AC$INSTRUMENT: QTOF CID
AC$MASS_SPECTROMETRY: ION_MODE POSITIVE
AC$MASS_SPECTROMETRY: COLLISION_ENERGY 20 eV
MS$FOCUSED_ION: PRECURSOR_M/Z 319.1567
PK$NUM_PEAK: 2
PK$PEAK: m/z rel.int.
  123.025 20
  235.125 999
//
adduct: [M+H]+
formula: C16H19FN4O2
fragments: 235.125 C13H16FN2O+
smiles: CC(c1nc(C)no1)N1CCN(C(=O)c2ccccc2F)CC1
